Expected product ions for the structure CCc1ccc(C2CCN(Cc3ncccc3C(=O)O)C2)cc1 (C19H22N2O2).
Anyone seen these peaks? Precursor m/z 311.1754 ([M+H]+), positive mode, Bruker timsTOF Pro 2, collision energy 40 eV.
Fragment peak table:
High (over 30%):
92.050 [C6H6N+] 117.071 [C9H9+] 119.086 [C9H11+] 121.077 [C7H9N2+] 131.086 [C10H11+] 136.040 [C7H6NO2+] 147.056 [C8H7N2O+] 159.118 [C12H15+] 165.067 [C8H9N2O2+] 188.144 [C13H18N+]
Mid (5 to 30%):
91.055 [C7H7+] 93.057 [C6H7N+] 94.066 [C6H8N+] 108.045 [C6H6NO+] 120.045 [C7H6NO+] 135.056 [C7H7N2O+]
